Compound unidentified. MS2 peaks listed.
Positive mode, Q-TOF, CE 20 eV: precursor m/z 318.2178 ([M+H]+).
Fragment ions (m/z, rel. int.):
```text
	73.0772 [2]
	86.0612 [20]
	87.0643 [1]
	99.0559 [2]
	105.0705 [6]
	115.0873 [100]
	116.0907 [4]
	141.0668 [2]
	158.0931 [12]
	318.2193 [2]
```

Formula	C18H27N3O2
Groups	lactam, urea, benzene ring
Smiles	CCC(NC(=O)N1CCNC(=O)CC1)C(C)(C)c1ccccc1
